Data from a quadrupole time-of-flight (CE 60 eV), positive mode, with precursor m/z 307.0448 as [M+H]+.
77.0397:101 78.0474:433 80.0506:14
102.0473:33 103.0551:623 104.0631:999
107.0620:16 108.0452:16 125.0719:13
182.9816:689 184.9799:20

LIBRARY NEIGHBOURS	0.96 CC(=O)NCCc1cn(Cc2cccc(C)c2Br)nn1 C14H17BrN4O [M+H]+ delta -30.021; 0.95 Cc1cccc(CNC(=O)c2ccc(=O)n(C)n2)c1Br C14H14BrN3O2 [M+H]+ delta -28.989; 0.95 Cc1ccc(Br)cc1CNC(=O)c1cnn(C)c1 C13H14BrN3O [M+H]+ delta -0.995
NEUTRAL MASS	306.0368
FORMULA	C14H15BrN2O
PRECURSOR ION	C14H16BrN2O+
FRAGMENTS	182.9816 C8H8Br+, 104.0631 C8H8+, 103.0551 C8H7+, 102.0473 C8H6+, 77.0397 C6H5+
SMILES	c1c(C)ccc(CNc2ccc(CO)cn2)c1Br
